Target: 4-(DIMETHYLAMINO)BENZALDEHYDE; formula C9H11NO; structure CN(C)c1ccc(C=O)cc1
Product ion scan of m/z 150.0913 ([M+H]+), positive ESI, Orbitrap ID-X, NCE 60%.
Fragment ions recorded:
# Weak [up to 5%]
44.049 [C2H6N+] / 77.038 [C6H5+] / 91.054 [C7H7+] / 103.054 [C8H7+] / 105.057 [C7H7N+] / 118.065 [C8H8N+] / 122.096 [C8H12N+]
# Medium [5 to 30%]
66.046 / 79.054 [C6H7+] / 95.049 / 121.088 [C8H11N+] / 134.060 [C8H8NO+]
# Strong [over 30%]
106.065 [C7H8N+] / 107.073 [C7H9N+] / 120.081 [C8H10N+]
